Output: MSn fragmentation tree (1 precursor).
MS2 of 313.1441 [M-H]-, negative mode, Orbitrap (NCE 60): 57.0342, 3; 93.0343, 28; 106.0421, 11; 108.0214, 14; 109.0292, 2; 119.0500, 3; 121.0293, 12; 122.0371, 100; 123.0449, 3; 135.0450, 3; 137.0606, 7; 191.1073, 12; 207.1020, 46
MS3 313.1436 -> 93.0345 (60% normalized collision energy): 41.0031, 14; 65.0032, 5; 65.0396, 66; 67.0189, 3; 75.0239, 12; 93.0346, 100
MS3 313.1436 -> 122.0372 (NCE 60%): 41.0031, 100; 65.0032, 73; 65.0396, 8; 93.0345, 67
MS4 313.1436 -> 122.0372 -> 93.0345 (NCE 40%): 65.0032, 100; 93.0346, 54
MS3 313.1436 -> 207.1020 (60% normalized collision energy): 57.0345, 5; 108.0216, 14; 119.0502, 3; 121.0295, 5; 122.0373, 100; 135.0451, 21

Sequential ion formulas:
C19H21O4- -(C13H16O3)-> C6H5O-
C19H21O4- -(C12H15O2)-> C7H6O2- -(CHO)-> C6H5O-
C19H21O4- -(C7H6O)-> C12H15O3-
Q: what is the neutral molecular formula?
C19H22O4
Into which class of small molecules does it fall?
Diarylheptanoids / Linear diarylheptanoids
What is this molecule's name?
1-(3,4-dihydroxyphenyl)-7-(4-hydroxyphenyl)heptan-3-one
Annotation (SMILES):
O=C(CCCCc1ccc(O)cc1)CCc1ccc(O)c(O)c1
